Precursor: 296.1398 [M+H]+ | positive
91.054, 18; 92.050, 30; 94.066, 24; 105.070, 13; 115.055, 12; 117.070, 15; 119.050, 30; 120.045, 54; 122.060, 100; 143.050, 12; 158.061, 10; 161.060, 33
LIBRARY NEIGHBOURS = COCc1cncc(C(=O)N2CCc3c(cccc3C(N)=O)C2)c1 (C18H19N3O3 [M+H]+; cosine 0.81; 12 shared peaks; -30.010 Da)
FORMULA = C17H17N3O2
FRAGMENTS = 122.060 C7H8NO+, 120.045 C7H6NO+, 119.050 C8H7O+, 94.066 C6H8N+, 92.050 C6H6N+
DIAGNOSTIC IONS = 91.054 = benzyl/tropylium
SMILES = Cc1ccc(C(=O)N2CCc3c(cccc3C(N)=O)C2)cn1
INSTRUMENT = Bruker timsTOF Pro 2
COLLISION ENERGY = 40 eV
CCS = 167.0
